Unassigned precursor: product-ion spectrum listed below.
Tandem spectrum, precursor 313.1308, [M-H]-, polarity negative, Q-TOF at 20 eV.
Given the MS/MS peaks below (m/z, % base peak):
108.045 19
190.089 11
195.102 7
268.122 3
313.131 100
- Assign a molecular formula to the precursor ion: C16H17N4O3-
- Interpreted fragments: 190.089 C11H12NO2-; 108.045 C6H6NO-
- Deduce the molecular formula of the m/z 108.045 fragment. C6H6NO-
- Anyone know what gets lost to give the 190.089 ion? C5H5N3O
- What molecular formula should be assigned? C16H18N4O3
- Predicted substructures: amide, lactam, phenol, benzene ring, pyrazole
- What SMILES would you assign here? Cn1cc(N2CC(C(=O)Nc3cccc(O)c3)CCC2=O)cn1
